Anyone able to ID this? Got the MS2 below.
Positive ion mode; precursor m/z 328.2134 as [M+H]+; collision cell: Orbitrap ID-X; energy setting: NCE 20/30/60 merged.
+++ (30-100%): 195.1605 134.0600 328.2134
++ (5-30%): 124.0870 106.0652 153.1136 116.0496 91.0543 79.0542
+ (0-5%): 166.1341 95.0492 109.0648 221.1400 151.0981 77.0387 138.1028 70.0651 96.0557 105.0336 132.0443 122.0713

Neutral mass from [M+H]+: 328.2134 - 1.0073 = 327.2061 Da.
Entry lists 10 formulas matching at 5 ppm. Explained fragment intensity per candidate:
C18H25N5O +0.7 ppm, 100%
C15H26FN5O2 -2.8 ppm, 94%
C16H30N3O2P -4.4 ppm, 52%
Fragment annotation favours C18H25N5O, with a +0.7 ppm error and RDBE of 9.
Peak-by-peak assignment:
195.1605 C10H19N4+, loss of C8H7NO
166.1341 C9H16N3+, loss of C9H10N2O
153.1136 C7H13N4+, loss of C11H13NO
134.0600 C8H8NO+, loss of C10H18N4
124.0870 C6H10N3+, loss of C12H16N2O
116.0496 C8H6N+, loss of C10H20N4O
106.0652 C7H8N+, loss of C11H18N4O
91.0543 C7H7+, loss of C11H19N5O
79.0542 C6H7+, loss of C12H19N5O
Cleavage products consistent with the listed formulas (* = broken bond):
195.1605 *N1CCCC(c2nncn2C(C)C)C1
153.1136 *N1CCCC(c2nncn2*)C1
134.0600 *C(=O)c1ccccc1NC
124.0870 *C(*)c1nncn1C(C)C
Solution: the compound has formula C18H25N5O and SMILES CNc1ccccc1C(=O)N1CCCC(c2nncn2C(C)C)C1.
